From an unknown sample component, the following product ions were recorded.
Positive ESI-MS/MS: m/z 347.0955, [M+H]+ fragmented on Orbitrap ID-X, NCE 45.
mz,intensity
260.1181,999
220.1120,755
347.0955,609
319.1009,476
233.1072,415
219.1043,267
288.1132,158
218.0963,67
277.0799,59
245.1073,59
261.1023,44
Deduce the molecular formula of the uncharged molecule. C19H14N4OS
Translate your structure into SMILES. Cc1ccccc1-c1cc(C(=O)Nc2nncs2)c2ccccc2n1
Name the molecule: 2-(2-methylphenyl)-N-(1,3,4-thiadiazol-2-yl)quinoline-4-carboxamide
